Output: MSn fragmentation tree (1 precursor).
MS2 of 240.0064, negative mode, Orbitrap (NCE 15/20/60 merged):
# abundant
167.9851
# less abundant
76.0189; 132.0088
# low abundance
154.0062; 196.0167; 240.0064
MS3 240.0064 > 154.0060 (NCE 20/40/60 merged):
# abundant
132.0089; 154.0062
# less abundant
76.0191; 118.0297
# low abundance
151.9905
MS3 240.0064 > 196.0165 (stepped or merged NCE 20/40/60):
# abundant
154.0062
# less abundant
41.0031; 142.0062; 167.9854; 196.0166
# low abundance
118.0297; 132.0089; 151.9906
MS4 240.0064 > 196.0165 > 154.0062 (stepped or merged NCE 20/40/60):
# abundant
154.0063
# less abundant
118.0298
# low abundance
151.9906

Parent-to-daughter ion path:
C10H7ClNO4- -(C3H2O3)-> C7H5ClNO-
C10H7ClNO4- -(CO2)-> C9H7ClNO2- -(C2H2O)-> C7H5ClNO-
- How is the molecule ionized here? [M-H]-
- Determine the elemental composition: C10H8ClNO4
- Annotated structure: O=C(O)CCn1c(=O)oc2cc(Cl)ccc21
